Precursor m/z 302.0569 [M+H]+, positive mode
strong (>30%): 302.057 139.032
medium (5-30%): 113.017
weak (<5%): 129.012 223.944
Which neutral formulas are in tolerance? C12H10F3N3OS (-0.1 ppm), C8H17FN3O2PS2 (+4.1 ppm), C9H17ClNO6P (+4.7 ppm); 28 CHNOPSFCl formulas within 5 ppm
Give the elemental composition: C12H10F3N3OS
Main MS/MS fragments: 139.032 C6H7N2S+, 113.017 C4H5N2S+
Structure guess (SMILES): FC(F)(F)c1cc(OC2CN(c3nccs3)C2)ccn1
MS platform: Orbitrap ID-X
Which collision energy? 20% (normalized)
